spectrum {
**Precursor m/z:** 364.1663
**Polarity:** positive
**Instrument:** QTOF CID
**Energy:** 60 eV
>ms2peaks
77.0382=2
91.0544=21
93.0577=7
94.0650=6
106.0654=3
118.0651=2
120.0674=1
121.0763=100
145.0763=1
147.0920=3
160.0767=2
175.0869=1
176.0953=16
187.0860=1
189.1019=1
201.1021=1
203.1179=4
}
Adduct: [M+H]+
Formula: C21H21N3O3
Fragments: 176.0953 C10H12N2O+; 121.0763 C7H9N2+; 91.0544 C7H7+
Diagnostic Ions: 91.0544 = benzyl/tropylium
Rdbe: 13
Smiles: O=C1CC(Nc2ccc(N3CCCC3=O)cc2)C(=O)N1Cc1ccccc1
